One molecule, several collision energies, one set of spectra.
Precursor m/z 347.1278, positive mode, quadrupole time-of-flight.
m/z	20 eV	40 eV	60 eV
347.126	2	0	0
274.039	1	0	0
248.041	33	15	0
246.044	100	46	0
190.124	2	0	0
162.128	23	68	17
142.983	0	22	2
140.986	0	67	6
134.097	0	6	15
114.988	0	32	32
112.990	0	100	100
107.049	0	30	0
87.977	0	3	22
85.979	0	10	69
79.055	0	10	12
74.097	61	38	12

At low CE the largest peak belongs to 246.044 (C12H9ClN3O+); by high CE, 112.990 (C4H2ClN2+) is largest.
adduct: [M+H]+
fragments: 246.044 C12H9ClN3O+; 162.128 C11H16N+; 140.986 C5H2ClN2O+; 134.097 C9H12N+; 112.990 C4H2ClN2+; 79.055 C6H7+; 74.097 C4H12N+
formula: C17H19ClN4O2
smiles: CCN(CC)C(=O)C(NC(=O)c1ncncc1Cl)c1ccccc1
